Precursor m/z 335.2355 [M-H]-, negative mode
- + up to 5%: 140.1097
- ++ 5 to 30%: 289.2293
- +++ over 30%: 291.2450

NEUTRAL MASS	336.2413
FORMULA	C19H32N2O3
SMILES	O=C(O)C1(C(=O)NCC2CCN(CC3CC3)CC2)CCCCCC1
INSTRUMENT	Bruker timsTOF Pro 2
COLLISION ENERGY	stepped 20/40/60 eV
CCS	193.7
